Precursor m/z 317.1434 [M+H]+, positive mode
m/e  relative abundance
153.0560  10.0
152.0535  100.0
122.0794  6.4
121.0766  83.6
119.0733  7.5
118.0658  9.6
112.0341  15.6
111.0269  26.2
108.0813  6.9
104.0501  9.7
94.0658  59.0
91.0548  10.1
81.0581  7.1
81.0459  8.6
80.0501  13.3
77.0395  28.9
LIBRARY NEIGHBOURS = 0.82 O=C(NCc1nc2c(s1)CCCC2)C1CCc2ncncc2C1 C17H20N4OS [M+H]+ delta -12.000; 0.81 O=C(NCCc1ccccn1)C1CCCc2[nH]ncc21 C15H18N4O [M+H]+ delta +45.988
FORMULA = C16H20N4OS
FRAGMENTS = 152.0535 C8H10NS+; 121.0766 C7H9N2+; 104.0501 C7H6N+; 94.0658 C6H8N+; 80.0501 C5H6N+
SMILES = O=C(NCc1nc2c(s1)CCCC2)C1CCc2cn[nH]c2C1
INSTRUMENT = Bruker timsTOF Pro 2
COLLISION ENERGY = 60 eV
CCS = 177.1
